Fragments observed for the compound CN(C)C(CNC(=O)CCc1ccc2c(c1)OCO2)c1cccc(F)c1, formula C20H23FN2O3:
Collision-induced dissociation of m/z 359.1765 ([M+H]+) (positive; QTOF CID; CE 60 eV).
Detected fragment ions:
# m/z (Th)	Relative intensity
138.0720	11.7
135.0448	100.0
121.0454	3.3
118.0658	10.4
105.0341	4.7
91.0549	7.5
79.0546	4.5
77.0389	10.1
